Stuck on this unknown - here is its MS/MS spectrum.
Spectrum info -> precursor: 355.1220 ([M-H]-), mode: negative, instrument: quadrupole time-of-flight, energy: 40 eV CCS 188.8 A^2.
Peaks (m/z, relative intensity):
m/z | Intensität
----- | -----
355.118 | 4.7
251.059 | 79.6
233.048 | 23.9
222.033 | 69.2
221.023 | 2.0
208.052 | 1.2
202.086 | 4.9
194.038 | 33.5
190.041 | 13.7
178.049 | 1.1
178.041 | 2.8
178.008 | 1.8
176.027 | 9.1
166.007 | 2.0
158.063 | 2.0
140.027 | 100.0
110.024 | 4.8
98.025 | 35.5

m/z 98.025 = C4H4NO2-. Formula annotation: C20H21ClN2O2. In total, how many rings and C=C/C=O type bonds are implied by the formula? 11. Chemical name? N-(3-chloro-2-methylphenyl)-5-oxo-1-(2-phenylethyl)pyrrolidine-3-carboxamide. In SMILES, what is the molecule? Cc1c(Cl)cccc1NC(=O)C1CC(=O)N(CCc2ccccc2)C1.
